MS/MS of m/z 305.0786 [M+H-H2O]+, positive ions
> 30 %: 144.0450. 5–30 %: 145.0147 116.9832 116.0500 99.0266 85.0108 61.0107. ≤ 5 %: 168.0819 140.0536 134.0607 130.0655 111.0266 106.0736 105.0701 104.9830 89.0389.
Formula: C15H18N2O2S2. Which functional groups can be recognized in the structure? amide; alcohol; thioether; benzene ring; indole. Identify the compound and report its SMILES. O=C(NCC1(O)CSCCSC1)c1cc2ccccc2[nH]1. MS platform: Orbitrap ID-X. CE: 60% (normalized).
